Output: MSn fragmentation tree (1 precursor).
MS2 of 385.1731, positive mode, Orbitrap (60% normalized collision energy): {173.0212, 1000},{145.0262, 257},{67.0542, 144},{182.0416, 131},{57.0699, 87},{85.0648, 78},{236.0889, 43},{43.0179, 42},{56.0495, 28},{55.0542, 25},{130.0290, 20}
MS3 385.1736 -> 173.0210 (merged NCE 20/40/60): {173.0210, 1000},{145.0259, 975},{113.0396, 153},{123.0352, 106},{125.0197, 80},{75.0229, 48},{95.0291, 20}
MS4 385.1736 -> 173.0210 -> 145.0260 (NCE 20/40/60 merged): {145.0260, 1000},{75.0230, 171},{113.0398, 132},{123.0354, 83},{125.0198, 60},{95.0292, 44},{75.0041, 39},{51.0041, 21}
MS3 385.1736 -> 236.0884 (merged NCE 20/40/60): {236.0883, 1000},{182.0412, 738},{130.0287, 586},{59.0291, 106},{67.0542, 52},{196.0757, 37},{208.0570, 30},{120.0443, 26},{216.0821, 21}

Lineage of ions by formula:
C19H24F3N2O3+ -(C11H20N2O2)-> C8H4F3O+ -(CO)-> C7H4F3+
C19H24F3N2O3+ -(C6H12FNO2)-> C13H12F2NO+
1. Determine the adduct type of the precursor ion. [M+H]+
2. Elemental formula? C19H23F3N2O3
3. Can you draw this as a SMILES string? O=C(NC1CCN(C(=O)c2ccccc2C(F)(F)F)CC1)C1CCOCC1
